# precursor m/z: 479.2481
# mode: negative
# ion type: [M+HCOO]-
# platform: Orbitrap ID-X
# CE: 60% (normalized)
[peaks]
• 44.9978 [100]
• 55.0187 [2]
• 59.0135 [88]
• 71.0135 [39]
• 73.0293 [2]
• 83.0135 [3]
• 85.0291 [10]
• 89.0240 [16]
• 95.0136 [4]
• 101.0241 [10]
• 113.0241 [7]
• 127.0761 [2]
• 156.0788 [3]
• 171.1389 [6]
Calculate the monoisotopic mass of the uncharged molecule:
434.2516
What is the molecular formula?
C21H38O9
Fragment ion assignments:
89.0240 C3H5O3-, 85.0291 C4H5O2-, 71.0135 C3H3O2-, 59.0135 C2H3O2-, 44.9978 CHO2-
Can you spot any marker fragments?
113.0241 = hexuronic-acid or hexose ring fragment, 59.0135 = acetate or sugar cross-ring ion
What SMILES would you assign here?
CC(C)CCC1(O)C(=O)C(C)(C)C(OC2OC(CO)C(O)C(O)C2O)C(C)(C)C1O
